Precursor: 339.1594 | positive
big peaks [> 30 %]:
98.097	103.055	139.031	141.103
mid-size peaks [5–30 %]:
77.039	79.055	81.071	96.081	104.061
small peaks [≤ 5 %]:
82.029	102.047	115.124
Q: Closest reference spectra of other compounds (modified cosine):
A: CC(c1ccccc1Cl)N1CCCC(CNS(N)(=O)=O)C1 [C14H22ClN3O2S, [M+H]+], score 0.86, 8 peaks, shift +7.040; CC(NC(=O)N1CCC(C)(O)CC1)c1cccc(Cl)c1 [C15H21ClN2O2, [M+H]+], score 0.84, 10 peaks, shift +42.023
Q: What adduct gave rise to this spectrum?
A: [M+H]+
Q: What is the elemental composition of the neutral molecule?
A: C16H23ClN4O2
Q: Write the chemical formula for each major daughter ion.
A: 141.103 C7H13N2O+, 139.031 C8H8Cl+, 103.055 C8H7+, 98.097 C6H12N+, 96.081 C6H10N+
Q: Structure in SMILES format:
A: CC(NC(=O)N1CCCC(CNC(N)=O)C1)c1cccc(Cl)c1
Q: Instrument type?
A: Bruker timsTOF Pro 2
Q: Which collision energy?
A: 60 eV
Q: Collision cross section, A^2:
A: 183.4
